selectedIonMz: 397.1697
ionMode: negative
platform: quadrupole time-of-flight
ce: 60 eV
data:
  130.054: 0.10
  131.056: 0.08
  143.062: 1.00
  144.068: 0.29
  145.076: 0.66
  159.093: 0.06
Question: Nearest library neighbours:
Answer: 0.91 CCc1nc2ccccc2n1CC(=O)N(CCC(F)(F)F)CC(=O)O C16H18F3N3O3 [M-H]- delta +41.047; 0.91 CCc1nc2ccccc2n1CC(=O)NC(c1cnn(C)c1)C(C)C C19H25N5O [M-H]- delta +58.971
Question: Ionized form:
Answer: [M-H]-
Question: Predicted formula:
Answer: C21H26N4O2S
Question: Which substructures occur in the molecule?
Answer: amide; tertiary amine; benzene ring; morpholine; thiophene; imidazole
Question: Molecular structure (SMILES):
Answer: CCc1nc2ccccc2n1CC(=O)NCC(c1cccs1)N1CCOCC1
